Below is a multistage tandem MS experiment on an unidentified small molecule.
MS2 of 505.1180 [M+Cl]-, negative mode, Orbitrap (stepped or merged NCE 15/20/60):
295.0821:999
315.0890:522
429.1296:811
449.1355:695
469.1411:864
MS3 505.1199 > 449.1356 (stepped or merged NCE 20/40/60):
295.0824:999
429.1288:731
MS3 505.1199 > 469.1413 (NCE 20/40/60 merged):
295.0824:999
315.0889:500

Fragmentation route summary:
C23H21ClF3N6S- -(ClFH2)-> C23H19F2N6S-
C23H21ClF3N6S- -(ClH)-> C23H20F3N6S-
1. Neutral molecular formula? C23H21F3N6S
2. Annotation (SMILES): N#Cc1cc2cc(CN3CCC(Nc4ncnc5sc(CC(F)(F)F)cc45)CC3)ccc2[nH]1
